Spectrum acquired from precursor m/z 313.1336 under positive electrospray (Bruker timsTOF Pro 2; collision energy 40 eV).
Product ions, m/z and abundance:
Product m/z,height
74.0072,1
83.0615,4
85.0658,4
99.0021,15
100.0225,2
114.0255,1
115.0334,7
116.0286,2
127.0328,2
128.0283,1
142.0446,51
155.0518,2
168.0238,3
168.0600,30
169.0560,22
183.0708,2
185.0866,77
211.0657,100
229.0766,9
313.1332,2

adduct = [M+H]+
formula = C13H20N4O3S
smiles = Cc1nnc(N2CCN(C(=O)OCC3CCCO3)CC2)s1
name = (oxolan-2-yl)methyl 4-(5-methyl-1,3,4-thiadiazol-2-yl)piperazine-1-carboxylate
